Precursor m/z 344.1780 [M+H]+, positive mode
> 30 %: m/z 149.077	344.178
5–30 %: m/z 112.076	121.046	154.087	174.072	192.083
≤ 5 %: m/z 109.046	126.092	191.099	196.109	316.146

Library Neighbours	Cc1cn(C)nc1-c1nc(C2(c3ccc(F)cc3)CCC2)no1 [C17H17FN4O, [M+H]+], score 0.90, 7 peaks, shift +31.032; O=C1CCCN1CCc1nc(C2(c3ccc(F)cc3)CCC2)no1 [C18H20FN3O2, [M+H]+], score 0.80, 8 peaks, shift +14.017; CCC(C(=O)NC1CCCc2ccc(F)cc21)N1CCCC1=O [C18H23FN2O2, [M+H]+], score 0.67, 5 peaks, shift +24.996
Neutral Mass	343.1696
Formula	C19H22FN3O2
Precursor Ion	C19H23FN3O2+
Smiles	CC(=O)N1CCCC(c2nc(C3(c4ccc(F)cc4)CCC3)no2)C1
Instrument	Bruker timsTOF Pro 2
Collision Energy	20 eV
Ccs	174.7
